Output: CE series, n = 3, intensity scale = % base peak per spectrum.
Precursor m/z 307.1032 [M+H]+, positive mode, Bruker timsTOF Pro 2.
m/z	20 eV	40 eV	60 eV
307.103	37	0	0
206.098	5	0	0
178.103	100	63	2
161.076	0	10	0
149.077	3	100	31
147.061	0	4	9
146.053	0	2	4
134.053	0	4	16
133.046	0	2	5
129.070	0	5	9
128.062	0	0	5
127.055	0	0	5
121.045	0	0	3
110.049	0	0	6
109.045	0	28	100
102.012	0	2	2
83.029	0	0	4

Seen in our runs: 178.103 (C11H13FN+) tops the low-energy scan, 109.045 (C7H6F+) tops the high-energy scan.
Q: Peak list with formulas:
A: 178.103 C11H13FN+; 161.076 C11H10F+; 149.077 C10H10F+; 134.053 C9H7F+; 109.045 C7H6F+
Q: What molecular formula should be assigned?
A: C14H15FN4OS
Q: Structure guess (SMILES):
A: O=C(CN1CCCC1c1cccc(F)c1)Nc1nncs1
